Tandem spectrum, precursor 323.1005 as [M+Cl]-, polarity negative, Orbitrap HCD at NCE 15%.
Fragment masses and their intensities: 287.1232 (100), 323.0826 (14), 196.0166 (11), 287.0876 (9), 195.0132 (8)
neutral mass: 288.1310
candidate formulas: C11H15F3N6 (+0.2 ppm), C21H17F (-1.1 ppm), C15H25ClOS (-1.3 ppm), C10H22F2N2O3S (-2.9 ppm), C11H23F2O4P (+3.1 ppm); 14 CHNOPSFCl formulas within 5 ppm
formula: C11H15F3N6
neutral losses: ClH (hydrogen chloride) to 287.1232
smiles: CCN(C)CCNc1ccc2nnc(C(F)(F)F)n2n1
